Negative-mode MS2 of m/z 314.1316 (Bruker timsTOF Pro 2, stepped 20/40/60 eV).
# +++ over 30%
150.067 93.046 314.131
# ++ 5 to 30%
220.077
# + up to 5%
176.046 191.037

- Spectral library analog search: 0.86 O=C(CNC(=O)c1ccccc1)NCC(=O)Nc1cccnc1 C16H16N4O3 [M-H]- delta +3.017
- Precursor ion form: [M-H]-
- Formulas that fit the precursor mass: C17H18FN3O2 (+1.8 ppm), C12H19ClFN7 (+4.5 ppm), C9H23ClFN7S (-6.2 ppm); 34 CHNOPSFCl formulas within 10 ppm
- Formula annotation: C17H18FN3O2
- Interpreted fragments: 176.046 C8H6N3O2-; 150.067 C7H8N3O-
- Name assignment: 2-(4-fluorophenyl)-N-{[(pyridin-3-yl)carbamoyl]methyl}butanamide
- Best-matching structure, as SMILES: CCC(C(=O)NCC(=O)Nc1cccnc1)c1ccc(F)cc1
